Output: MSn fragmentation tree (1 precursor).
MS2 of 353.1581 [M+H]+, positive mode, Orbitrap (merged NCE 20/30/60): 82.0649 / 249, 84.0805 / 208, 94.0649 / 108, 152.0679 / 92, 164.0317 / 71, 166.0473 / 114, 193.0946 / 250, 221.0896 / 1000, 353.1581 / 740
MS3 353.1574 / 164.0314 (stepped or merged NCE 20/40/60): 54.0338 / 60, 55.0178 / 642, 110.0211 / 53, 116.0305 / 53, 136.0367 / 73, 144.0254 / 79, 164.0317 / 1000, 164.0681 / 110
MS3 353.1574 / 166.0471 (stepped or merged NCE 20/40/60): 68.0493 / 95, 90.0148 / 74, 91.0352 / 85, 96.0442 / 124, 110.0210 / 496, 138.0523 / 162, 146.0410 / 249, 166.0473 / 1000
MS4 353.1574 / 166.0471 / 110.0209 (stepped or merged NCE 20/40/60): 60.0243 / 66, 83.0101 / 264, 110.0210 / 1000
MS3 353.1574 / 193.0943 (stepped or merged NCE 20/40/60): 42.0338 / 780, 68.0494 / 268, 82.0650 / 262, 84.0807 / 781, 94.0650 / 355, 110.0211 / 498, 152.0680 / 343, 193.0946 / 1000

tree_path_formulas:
C17H20F3N4O+, minus C11H15N3 gives C6H5F3NO+
C17H20F3N4O+, minus C11H13N3 gives C6H7F3NO+, minus C3H4O gives C3H3F3N+
C17H20F3N4O+, minus C9H8N2O gives C8H12F3N2+
Question: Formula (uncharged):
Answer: C17H19F3N4O
Question: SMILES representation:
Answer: Cc1nc2ccccc2n1C1CN(C2CCN(CC(F)(F)F)C2=O)C1
